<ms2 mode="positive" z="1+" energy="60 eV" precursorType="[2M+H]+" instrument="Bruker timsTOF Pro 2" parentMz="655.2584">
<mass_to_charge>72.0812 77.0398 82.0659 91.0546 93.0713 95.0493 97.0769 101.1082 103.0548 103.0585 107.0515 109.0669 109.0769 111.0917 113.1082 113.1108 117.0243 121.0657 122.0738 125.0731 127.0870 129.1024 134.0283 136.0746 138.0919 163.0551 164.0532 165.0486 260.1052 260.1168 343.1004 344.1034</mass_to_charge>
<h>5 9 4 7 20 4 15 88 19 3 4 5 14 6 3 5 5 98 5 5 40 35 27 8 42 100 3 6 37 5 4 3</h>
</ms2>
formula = C14H21N3O4S
fragments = 138.0919 C8H12NO+; 134.0283 C4H8NO2S+; 129.1024 C6H13N2O+; 127.0870 C6H11N2O+; 121.0657 C8H9O+; 103.0548 C8H7+; 101.1082 C5H13N2+; 93.0713 C7H9+
smiles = CCC1C(=O)NCCN1S(=O)(=O)N1CCCC1c1ccco1
name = 3-ethyl-4-{[2-(furan-2-yl)pyrrolidin-1-yl]sulfonyl}piperazin-2-one
